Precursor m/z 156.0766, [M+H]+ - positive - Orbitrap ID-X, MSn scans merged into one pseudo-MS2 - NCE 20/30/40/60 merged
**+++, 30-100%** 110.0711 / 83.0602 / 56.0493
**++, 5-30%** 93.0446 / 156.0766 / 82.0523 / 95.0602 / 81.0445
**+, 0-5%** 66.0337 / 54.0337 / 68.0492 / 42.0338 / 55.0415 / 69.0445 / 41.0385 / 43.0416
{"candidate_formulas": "C6H9N3O2 (-1.0 ppm)", "formula": "C6H9N3O2", "precursor_ion": "C6H10N3O2+", "class": "Carboxylic acids and derivatives / Amino acids, peptides, and analogues", "np_class": "Amino acids and Peptides; Small peptides; Aminoacids", "smiles": "NC(Cc1cnc[nH]1)C(=O)O", "name": "L-histidine", "reported_from": "Caenorhabditis elegans, Phaseolus vulgaris, Trigonella foenum-graecum, Saccharomyces cerevisiae, among others"}
